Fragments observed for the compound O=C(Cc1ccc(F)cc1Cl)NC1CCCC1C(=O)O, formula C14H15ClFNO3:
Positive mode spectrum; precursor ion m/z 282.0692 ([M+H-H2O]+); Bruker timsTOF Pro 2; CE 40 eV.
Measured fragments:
#mz  Relative  ion
65.0382  3  C5H5+
67.0541  11  C5H7+
95.0495  100  C6H7O+
112.0759  17  C6H10NO+
143.0057  13  C7H5ClF+
CCS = 157.8
